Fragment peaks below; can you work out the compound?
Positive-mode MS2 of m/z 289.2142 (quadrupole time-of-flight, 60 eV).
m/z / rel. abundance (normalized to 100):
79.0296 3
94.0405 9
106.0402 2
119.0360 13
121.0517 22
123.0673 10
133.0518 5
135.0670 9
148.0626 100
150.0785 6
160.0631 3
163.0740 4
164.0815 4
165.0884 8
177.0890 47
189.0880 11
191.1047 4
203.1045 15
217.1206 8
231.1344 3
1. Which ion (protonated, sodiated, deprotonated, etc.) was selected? [M+H]+
2. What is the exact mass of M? 288.2062
3. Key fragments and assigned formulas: 203.1045 C9H11N6+, 177.0890 C7H9N6+, 148.0626 C6H6N5+
4. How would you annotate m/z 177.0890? C7H9N6+
5. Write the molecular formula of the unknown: C15H24N6
6. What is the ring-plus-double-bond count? 7
7. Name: 6-(3-tert-butylpiperidin-1-yl)-1-methyl-1H-pyrazolo[3,4-d]pyrimidin-4-amine
8. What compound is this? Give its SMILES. Cn1ncc2c(N)nc(N3CCCC(C(C)(C)C)C3)nc21
